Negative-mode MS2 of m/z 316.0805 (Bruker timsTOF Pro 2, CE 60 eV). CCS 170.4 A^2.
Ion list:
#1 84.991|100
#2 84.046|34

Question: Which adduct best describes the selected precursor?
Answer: [M-H]-
Question: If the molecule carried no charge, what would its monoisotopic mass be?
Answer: 317.0875
Question: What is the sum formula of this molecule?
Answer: C14H14F3NO4
Question: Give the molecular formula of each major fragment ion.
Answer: 84.991 CF3O-, 84.046 C4H6NO-
Question: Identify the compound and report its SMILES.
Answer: O=C(O)C1(C(=O)NCCc2ccccc2OC(F)(F)F)CC1
